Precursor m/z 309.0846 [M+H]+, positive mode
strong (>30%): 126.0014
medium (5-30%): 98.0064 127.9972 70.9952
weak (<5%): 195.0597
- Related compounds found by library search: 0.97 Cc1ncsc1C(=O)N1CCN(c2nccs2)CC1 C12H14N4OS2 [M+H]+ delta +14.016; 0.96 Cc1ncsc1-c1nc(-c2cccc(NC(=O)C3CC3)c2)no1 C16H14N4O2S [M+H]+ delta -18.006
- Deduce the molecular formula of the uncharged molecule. C13H16N4OS2
- Proposed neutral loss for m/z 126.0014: C8H13N3S
- Suggested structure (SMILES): Cc1csc(N2CCN(C(=O)c3scnc3C)CC2)n1
- Substance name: 1-(4-methyl-1,3-thiazol-2-yl)-4-(4-methyl-1,3-thiazole-5-carbonyl)piperazine
- MS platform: Bruker timsTOF Pro 2
- Energy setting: 40 eV
- Collision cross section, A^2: 169.9
